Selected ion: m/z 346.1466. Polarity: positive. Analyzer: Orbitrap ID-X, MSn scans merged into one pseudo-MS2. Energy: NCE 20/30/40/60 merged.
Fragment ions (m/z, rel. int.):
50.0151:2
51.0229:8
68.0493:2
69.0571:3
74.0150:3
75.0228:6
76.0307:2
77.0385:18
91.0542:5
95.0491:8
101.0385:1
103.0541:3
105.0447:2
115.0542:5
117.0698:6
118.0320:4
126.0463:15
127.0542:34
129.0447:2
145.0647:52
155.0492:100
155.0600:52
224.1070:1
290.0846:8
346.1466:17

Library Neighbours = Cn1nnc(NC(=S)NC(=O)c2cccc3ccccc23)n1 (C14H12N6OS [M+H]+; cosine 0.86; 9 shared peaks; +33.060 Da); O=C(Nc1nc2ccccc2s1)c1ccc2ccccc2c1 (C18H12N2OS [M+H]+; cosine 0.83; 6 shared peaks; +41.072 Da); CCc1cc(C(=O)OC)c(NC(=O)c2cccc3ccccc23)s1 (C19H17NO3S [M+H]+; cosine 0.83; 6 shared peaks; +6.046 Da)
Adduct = [M+H]+
Candidate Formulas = C14H30Cl2NO2P (+0.6 ppm), C19H23NO3S (-1.6 ppm), C14H23F4NO2S (+2.2 ppm), C11H25ClFN5O2S (-2.4 ppm); 31 CHNOPSFCl formulas within 5 ppm
Formula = C19H23NO3S
Rdbe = 9
Smiles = CC(C)(C)S(=O)(=O)C1CCN(C(=O)c2ccc3ccccc3c2)C1
